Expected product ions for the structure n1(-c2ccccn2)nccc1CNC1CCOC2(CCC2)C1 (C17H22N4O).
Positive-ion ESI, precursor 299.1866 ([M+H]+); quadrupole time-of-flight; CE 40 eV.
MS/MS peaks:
strong (>30%): 131.061 [C8H7N2+] 158.072 [C9H8N3+]
medium (5-30%): 78.034 [C5H4N+] 105.045 [C6H5N2+] 118.053 [C7H6N2+]
weak (<5%): 157.064
